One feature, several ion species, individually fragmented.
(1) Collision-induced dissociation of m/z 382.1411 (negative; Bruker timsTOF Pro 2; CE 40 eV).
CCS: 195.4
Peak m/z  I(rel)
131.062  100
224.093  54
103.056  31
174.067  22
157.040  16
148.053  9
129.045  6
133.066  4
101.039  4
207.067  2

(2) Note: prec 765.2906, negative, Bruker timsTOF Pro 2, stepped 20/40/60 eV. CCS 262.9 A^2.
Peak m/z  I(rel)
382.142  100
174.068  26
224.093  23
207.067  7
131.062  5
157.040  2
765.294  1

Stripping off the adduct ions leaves 383.1484 from 382.1411 as [M-H]-; 383.1489 from 765.2906 as [2M-H]-.
1. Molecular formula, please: C20H21N3O5
2. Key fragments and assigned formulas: from the [2M-H]- precursor, 382.142 C20H20N3O5-, 224.093 C11H14NO4-, 207.067 C11H11O4-, 174.068 C9H8N3O-, 131.062 C8H7N2-
3. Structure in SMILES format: COc1ccc(C(CC(=O)O)NC(=O)Cc2n[nH]c3ccccc23)cc1OC
